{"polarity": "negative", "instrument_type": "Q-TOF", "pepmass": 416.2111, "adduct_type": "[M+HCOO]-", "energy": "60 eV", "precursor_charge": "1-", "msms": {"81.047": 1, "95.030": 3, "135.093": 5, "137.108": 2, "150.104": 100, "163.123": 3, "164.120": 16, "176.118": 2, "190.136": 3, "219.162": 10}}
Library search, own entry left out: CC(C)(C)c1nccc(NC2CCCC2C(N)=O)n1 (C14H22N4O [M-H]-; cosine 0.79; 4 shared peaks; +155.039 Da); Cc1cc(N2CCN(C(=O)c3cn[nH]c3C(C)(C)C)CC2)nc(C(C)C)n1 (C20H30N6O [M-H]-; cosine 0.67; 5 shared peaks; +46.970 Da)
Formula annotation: C20H26FN5O
Peak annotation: 150.104 C8H12N3-, 135.093 C8H11N2-
SMILES: Cc1cc(N2CCN(C(=O)NCc3ccc(F)cc3)CC2)nc(C(C)C)n1
